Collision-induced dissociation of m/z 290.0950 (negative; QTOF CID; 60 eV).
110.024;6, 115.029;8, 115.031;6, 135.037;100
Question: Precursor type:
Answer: [M-H]-
Question: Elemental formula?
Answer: C14H14FN3O3
Question: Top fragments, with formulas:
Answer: 135.037 C7H4FN2-, 115.029 C7H3N2-, 110.024 C5H4NO2-
Question: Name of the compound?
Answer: methyl 1-{[(5-fluoro-1H-1,3-benzodiazol-2-yl)methyl]carbamoyl}cyclopropane-1-carboxylate
Question: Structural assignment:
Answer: c12cc(F)ccc1[nH]c(CNC(=O)C1(C(=O)OC)CC1)n2
